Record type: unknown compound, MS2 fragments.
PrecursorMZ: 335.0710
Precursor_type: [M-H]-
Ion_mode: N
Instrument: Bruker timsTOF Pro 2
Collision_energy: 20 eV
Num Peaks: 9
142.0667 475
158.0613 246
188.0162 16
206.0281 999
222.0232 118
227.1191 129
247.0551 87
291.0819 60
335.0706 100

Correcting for [M-H]-, the parent compound comes out at 335.0710 + 1.0073 = 336.0783 Da.
Q: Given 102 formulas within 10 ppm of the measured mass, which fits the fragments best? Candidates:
C15H16N2O5S +0.8 ppm, 100%
C8H22ClN4O4PS -1.5 ppm, 100%
C9H22Cl2N4O3S -2.1 ppm, 100%
C16H18ClN2O2P -3.5 ppm, 100%
Equal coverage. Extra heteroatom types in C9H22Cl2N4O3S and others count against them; C15H16N2O5S stands (+0.8 ppm, RDBE 9).
Assign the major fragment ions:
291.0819 C14H15N2O3S-, loss of carbon dioxide (CO2)
247.0551 C12H11N2O2S-, loss of C3H4O3
206.0281 C10H8NO2S-, loss of C5H7NO3
142.0667 C10H8N-, loss of C5H7NO5S
Give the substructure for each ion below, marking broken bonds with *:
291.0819 *C1COCCN1S(=O)(=O)c1c(C)ccc2ncccc12
247.0551 *CCN(*)S(=O)(=O)c1c(C)ccc2ncccc12
206.0281 *S(=O)(=O)c1c(C)ccc2ncccc12
142.0667 *c1c(C)ccc2ncccc12
Note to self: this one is C1(C(=O)O)COCCN1S(=O)(=O)c1c(C)ccc2ncccc12, C15H16N2O5S.
